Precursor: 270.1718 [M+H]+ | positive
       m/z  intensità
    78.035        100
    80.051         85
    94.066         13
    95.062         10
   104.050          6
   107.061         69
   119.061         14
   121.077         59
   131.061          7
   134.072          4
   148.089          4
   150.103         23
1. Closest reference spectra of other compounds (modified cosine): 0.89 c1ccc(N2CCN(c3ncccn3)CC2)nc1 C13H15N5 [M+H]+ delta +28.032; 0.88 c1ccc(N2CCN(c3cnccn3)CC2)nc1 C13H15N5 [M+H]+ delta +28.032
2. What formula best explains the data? C15H19N5
3. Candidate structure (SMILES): c1cccc(N2CCN(c3nc(C)cnc3C)CC2)n1
4. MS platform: Bruker timsTOF Pro 2
5. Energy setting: 60 eV
6. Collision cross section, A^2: 166.7
